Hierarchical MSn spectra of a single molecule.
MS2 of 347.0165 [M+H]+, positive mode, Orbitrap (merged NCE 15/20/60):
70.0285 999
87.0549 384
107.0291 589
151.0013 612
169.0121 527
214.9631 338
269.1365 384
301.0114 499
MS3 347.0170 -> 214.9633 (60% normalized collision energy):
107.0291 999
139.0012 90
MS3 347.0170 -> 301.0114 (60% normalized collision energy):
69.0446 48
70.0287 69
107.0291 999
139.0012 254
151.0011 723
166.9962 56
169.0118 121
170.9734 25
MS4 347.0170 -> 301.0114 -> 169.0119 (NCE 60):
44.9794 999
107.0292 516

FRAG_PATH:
C12H12FN2O5S2+ -(C4H8N2O3)-> C8H4FO2S2+
C12H12FN2O5S2+ -(CH2O2)-> C11H10FN2O3S2+
Formula	C12H11FN2O5S2
Smiles	NC(=O)CC(NS(=O)(=O)c1cc2cc(F)ccc2s1)C(=O)O
